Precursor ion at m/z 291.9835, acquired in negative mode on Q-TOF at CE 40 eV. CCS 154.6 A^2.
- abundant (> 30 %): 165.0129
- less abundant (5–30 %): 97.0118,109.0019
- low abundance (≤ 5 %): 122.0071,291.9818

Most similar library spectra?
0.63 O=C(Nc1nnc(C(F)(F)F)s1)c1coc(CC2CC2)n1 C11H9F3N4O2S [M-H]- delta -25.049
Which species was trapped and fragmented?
[M-H]-
Predicted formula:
C9H6F3N3OS2
Major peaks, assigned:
122.0071 C6H4NS-; 97.0118 C5H5S-
Output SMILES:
c1(C(F)(F)F)nnc(NC(=O)c2ccc(C)s2)s1
